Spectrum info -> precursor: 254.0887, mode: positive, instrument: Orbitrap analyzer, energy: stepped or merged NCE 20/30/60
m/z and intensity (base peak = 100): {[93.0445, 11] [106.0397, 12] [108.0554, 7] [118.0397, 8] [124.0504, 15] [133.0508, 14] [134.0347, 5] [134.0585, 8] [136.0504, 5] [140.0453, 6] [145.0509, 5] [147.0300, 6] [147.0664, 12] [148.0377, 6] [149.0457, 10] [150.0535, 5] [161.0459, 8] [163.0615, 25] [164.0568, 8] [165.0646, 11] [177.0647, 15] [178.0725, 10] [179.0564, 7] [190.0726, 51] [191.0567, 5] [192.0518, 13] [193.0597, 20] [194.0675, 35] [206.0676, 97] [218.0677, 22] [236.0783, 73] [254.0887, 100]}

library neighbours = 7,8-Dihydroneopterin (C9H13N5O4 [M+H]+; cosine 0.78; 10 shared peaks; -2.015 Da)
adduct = [M+H]+
formula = C9H11N5O4
fragments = 236.0783 C9H10N5O3+, 218.0677 C9H8N5O2+, 206.0676 C8H8N5O2+, 194.0675 C7H8N5O2+, 192.0518 C7H6N5O2+, 190.0726 C8H8N5O+, 163.0615 C7H7N4O+, 133.0508 C6H5N4+
neutral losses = H2O (water) to 236.0783; H4O2 (two waters) to 218.0677
class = Organoheterocyclic compounds > Pteridines and derivatives > Pterins and derivatives
groups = alcohol; pyrimidine
name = neopterin
smiles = c12nc(C(O)C(O)CO)cnc1[nH]c(N)nc2=O
